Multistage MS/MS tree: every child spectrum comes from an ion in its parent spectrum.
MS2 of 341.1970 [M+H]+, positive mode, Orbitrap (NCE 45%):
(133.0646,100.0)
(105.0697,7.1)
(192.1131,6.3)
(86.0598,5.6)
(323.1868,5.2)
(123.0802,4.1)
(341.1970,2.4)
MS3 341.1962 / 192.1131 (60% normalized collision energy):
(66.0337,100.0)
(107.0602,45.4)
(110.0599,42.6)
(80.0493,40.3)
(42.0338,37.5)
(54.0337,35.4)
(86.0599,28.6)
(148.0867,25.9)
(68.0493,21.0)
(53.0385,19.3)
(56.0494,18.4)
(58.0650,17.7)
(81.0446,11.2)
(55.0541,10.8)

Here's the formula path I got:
C19H25N4O2+, minus C9H11NO gives C10H14N3O+
Question: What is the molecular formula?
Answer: C19H24N4O2
Question: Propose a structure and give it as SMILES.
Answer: Cc1ccc(C)c(C(=O)NCc2nc(C)cc(N3CCOCC3)n2)c1
